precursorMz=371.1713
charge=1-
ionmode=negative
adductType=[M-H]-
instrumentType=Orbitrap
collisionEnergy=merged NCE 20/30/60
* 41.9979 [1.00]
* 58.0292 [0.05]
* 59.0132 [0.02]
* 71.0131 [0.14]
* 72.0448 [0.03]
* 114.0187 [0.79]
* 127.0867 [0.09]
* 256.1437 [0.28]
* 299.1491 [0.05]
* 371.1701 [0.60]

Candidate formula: C19H24N4O4
To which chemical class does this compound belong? Indoles and derivatives / Tryptamines and derivatives
Resolved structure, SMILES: O=C(O)CCNC(=O)N1CCN(C(=O)CCc2c[nH]c3ccccc23)CC1
